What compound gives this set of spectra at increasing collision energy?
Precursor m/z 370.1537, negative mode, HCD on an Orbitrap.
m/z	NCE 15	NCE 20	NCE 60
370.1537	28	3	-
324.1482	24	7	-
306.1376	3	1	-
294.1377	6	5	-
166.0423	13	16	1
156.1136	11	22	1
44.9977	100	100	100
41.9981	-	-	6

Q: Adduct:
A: [M+HCOO]-
Q: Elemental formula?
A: C16H24ClN3O2
Q: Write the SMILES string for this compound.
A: NC1CCCC1CNC(=O)NCC(CO)c1ccc(Cl)cc1
